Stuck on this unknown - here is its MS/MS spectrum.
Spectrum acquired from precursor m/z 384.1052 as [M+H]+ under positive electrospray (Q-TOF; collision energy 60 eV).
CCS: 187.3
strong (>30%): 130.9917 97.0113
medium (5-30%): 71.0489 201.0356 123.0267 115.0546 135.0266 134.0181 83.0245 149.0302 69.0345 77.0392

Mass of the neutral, [M+H]+ basis: 384.1052 - 1.0073 = 383.0979 Da
Note: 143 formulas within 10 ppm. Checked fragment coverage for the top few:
C14H15F2N7O2S +0.8 ppm, 100%
C10H18ClF4N5O4 -1.1 ppm, 100%
C16H21N3O4S2 +1.5 ppm, 100%
Candidate C16H21N3O4S2 preferred (+1.5 ppm, RDBE 8); candidates such as C14H15F2N7O2S achieve the same coverage only with more heteroatom kinds.
Explained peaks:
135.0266 C8H7S+, loss of C8H15N3O4S
130.9917 C3H3N2O2S+, loss of C13H19NO2S
123.0267 C7H7S+, loss of C9H15N3O4S
97.0113 C5H5S+, loss of C11H17N3O4S
71.0489 C4H7O+, loss of C12H15N3O3S2
Best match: O=S(=O)(c1cnn(C2CCOC2)c1)N1CC(CO)C(c2ccsc2)C1 [C16H21N3O4S2]
